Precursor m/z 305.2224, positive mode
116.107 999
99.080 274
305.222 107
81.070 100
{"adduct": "[M+H]+", "formula": "C18H28N2O2", "fragments": "116.107 C6H14NO+, 99.080 C6H11O+, 81.070 C6H9+", "rdbe": "6", "groups": "urea, benzene ring", "smiles": "Cc1ccccc1C(C)(C)CNC(=O)NC1CCCOCC1", "instrument": "Orbitrap ID-X", "collision_energy": "20% (normalized)"}
